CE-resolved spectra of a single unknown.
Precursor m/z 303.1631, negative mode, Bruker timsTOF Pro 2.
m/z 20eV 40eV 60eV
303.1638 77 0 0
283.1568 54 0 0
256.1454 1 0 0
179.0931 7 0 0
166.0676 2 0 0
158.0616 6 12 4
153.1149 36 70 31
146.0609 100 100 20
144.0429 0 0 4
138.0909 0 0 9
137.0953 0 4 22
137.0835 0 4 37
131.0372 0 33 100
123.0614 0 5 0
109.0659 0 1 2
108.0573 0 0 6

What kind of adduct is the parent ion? [M-H]-. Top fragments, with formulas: 283.1568 C16H19N4O-, 158.0616 C10H8NO-, 153.1149 C7H13N4-, 146.0609 C9H8NO-, 137.0835 C6H9N4-. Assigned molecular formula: C16H21FN4O. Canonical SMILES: CC(C)(C)c1nc(CNC(=O)C(C)c2ccccc2F)n[nH]1. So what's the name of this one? N-[(5-tert-butyl-1H-1,2,4-triazol-3-yl)methyl]-2-(2-fluorophenyl)propanamide.
